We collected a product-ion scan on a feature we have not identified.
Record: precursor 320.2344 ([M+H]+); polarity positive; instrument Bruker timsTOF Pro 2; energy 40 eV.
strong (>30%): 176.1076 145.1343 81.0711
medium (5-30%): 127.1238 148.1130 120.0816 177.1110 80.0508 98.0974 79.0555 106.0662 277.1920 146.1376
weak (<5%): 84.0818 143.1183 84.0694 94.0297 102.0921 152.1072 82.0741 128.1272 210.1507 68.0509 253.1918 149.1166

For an [M+H]+ ion, the uncharged species has mass 320.2344 - 1.0073 = 319.2271 Da.
Formula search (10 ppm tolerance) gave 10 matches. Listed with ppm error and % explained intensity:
C15H30FN3O3 0.0 ppm, 56%
C18H29N3O2 +3.6 ppm, 94%
C13H30ClN7 +6.3 ppm, 77%
C13H27F2N7 -7.8 ppm, 78%
C11H26FN9O +8.4 ppm, 58%
m/z 94.0297 is explained by C18H29N3O2 as C5H4NO+; no subformula of C13H27F2N7 matches it.
Of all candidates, C18H29N3O2 explains the product ions best (+3.6 ppm, RDBE 6).
Fragments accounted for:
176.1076 C11H14NO+, loss of C7H16N2O
148.1130 C10H14N+, loss of C8H16N2O2
145.1343 C7H17N2O+, loss of C11H13NO
127.1238 C7H15N2+, loss of C11H15NO2
120.0816 C8H10N+, loss of C10H20N2O2
81.0711 C6H9+, loss of C12H21N3O2
80.0508 C5H6N+, loss of C13H24N2O2
Record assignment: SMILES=CC(O)CN1CCN(C(=O)C2CCC(n3cccc3)CC2)CC1; formula=C18H29N3O2
